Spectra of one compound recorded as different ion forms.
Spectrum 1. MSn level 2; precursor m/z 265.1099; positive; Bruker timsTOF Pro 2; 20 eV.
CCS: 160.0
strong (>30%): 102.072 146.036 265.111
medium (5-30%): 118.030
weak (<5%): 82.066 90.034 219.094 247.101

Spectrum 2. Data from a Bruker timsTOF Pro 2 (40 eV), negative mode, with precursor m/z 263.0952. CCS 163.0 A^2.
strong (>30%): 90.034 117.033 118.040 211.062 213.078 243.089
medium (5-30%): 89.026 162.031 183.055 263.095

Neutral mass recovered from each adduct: 264.1026 from 265.1099 as [M+H]+, 264.1025 from 263.0952 as [M-H]-.
FORMULA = C12H13FN4O2
FRAGMENTS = from the [M+H]+ precursor, 247.101 C12H12FN4O+, 102.072 C5H9FN+
SMILES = O=C(c1ccc2[nH]nnc2c1)N1CC(F)CC1CO
